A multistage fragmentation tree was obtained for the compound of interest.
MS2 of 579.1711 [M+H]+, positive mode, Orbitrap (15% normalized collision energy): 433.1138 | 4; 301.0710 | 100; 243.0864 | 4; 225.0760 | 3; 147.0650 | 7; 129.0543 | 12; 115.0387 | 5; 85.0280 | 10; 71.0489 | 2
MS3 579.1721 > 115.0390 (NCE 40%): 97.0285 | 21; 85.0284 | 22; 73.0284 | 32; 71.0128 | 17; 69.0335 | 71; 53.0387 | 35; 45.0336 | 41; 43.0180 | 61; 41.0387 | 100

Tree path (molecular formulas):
C27H31O14+ -(C22H24O11)-> C5H7O3+
Formula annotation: C27H30O14
To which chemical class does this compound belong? Phenylpropanoids and polyketides > Flavonoids > Flavonoid glycosides
Predicted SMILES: COc1cc(O)c2c(=O)c(OC3OC(CO)C(O)C3OC3OC(C)C(O)C(O)C3O)c(-c3ccc(O)cc3)oc2c1
